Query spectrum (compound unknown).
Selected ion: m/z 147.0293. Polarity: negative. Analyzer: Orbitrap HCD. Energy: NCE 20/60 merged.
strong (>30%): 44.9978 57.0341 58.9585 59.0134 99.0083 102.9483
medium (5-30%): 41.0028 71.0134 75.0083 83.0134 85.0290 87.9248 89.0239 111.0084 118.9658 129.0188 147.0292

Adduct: [M-H]-
Formula: C5H8O5
Np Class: Carbohydrates; Saccharides
Name: D-Ribono-1,4-lactone
Smiles: O=C1OC(CO)C(O)C1O
Reported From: Austrocedrus chilensis
